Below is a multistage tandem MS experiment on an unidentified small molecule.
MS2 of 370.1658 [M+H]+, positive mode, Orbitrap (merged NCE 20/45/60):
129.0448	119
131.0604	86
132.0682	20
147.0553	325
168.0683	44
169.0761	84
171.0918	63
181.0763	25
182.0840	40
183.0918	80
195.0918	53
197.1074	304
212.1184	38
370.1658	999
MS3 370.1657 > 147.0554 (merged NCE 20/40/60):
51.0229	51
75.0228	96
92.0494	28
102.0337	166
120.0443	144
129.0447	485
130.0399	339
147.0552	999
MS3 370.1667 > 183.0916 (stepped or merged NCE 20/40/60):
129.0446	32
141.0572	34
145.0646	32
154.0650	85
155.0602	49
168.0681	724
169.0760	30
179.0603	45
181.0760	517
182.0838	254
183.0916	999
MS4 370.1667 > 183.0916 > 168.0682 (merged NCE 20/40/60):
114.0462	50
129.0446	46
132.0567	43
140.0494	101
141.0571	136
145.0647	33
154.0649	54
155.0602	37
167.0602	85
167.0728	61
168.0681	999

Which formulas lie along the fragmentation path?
C22H20N5O+ -(C10H9N3O)-> C12H11N2+ -(CH3)-> C11H8N2+
1. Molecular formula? C22H19N5O
2. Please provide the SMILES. O=C(c1cnc2ccccc2n1)N1CCC(c2ccc3cccnc3n2)CC1
